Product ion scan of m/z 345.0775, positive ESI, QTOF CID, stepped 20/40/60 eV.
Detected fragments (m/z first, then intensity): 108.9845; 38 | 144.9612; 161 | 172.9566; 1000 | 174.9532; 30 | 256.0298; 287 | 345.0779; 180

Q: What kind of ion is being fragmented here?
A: [M+H]+
Q: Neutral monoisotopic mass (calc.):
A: 344.0694
Q: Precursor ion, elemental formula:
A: C15H19Cl2N2O3+
Q: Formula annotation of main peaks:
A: 256.0298 C12H12Cl2NO+, 172.9566 C7H3Cl2O+, 144.9612 C6H3Cl2+
Q: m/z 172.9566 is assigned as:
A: C7H3Cl2O+
Q: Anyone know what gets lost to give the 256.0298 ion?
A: C3H7NO2
Q: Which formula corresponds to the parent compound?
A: C15H18Cl2N2O3
Q: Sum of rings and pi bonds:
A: 7
Q: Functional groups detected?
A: carboxylic acid, amide, tertiary amine, benzene ring, piperidine, aryl chloride
Q: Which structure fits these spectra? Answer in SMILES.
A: CN(CC(=O)O)C1CCN(C(=O)c2c(Cl)cccc2Cl)CC1
